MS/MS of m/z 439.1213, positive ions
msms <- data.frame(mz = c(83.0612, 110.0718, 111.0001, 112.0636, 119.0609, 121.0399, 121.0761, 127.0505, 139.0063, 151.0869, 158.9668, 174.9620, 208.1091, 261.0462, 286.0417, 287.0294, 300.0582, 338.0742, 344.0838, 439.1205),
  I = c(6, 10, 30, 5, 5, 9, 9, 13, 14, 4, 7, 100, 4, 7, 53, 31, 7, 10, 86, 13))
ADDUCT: [M+H]+
FORMULA: C19H23ClN4O4S
PRECURSOR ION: C19H24ClN4O4S+
FRAGMENTS: 344.0838 C14H19ClN3O3S+; 261.0462 C10H14ClN2O2S+; 174.9620 C6H4ClO2S+; 158.9668 C6H4ClOS+; 127.0505 C5H7N2O2+; 121.0761 C7H9N2+; 121.0399 C6H5N2O+; 111.0001 C6H4Cl+
RDBE: 10
GROUPS: methoxy; sulfonamide; urea; benzene ring; pyridine; piperazine; aryl chloride
SMILES: COCCN(C(=O)N1CCN(S(=O)(=O)c2ccccc2Cl)CC1)c1ccncc1
INSTRUMENT: Bruker timsTOF Pro 2
COLLISION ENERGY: 40 eV
CCS: 197.0
